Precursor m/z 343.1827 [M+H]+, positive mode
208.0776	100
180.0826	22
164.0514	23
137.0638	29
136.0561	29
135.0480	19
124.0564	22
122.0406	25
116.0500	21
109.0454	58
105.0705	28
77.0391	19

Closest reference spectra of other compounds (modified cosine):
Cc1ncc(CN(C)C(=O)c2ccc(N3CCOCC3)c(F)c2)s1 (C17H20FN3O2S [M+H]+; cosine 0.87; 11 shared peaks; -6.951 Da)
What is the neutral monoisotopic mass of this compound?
342.1744
Give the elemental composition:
C20H23FN2O2
Any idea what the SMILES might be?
Cc1cccc(N(C)C(=O)c2ccc(N3CCOCC3)c(F)c2)c1C
Name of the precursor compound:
N-(2,3-dimethylphenyl)-3-fluoro-N-methyl-4-(morpholin-4-yl)benzamide
Instrument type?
Bruker timsTOF Pro 2
Which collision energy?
60 eV
Collision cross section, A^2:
181.8
